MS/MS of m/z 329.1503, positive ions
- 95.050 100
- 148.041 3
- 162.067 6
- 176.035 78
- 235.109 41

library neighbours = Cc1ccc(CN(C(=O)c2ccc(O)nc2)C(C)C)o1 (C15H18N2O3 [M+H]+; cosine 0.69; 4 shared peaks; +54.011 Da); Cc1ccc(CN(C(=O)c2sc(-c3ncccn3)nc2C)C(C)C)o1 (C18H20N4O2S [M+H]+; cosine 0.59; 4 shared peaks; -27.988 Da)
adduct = [M+H]+
candidate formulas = C18H20N2O4 (+2.2 ppm), C21H19F3 (-2.6 ppm), C10H25ClN6O2S (-5.5 ppm), C18H23ClF2O (+7.5 ppm); 50 CHNOPSFCl formulas within 10 ppm
formula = C18H20N2O4
groups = amide; lactam; benzene ring; furan
smiles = N(Cc1ccc(C)o1)(C(=O)c1ccc2c(c1)NC(=O)CO2)C(C)C
instrument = Bruker timsTOF Pro 2
collision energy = 20 eV
ccs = 254.1
